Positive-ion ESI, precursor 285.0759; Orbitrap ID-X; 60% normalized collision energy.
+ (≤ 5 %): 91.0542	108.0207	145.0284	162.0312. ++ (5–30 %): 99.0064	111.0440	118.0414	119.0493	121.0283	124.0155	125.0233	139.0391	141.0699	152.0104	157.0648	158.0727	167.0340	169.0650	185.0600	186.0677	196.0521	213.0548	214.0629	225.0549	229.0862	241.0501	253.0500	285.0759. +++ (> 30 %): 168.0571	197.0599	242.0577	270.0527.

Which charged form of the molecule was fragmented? [M+H]+. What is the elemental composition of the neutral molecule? C16H12O5. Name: Glycitein. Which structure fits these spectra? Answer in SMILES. COc1cc2c(=O)c(-c3ccc(O)cc3)coc2cc1O. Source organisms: Pueraria montana, Glycine max, Trifolium pratense.
